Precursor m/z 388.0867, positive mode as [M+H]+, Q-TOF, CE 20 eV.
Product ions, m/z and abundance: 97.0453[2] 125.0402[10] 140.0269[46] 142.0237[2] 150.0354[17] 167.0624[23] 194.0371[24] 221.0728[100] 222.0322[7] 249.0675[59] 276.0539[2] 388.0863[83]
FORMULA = C19H15ClFN3O3
SMILES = O=C1CC(c2nc(COc3cccc(F)c3)no2)CN1c1ccc(Cl)cc1
